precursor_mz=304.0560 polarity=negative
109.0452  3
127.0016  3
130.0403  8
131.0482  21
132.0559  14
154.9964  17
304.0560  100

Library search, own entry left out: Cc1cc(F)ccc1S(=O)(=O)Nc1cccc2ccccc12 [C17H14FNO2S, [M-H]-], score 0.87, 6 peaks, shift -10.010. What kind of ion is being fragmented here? [M-H]-. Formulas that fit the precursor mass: C14H12FN3O2S (-0.5 ppm), C17H11N3OS (+3.3 ppm), C8H18Cl2FN5S (-3.7 ppm); 28 CHNOPSFCl formulas within 5 ppm. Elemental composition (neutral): C14H12FN3O2S. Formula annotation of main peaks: 132.0559 C7H6N3-; 131.0482 C7H5N3-; 130.0403 C7H4N3-. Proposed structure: c1(F)ccc(S(=O)(=O)Nc2ccn3nccc3c2)c(C)c1. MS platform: Orbitrap ID-X. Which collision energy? merged NCE 20/60.
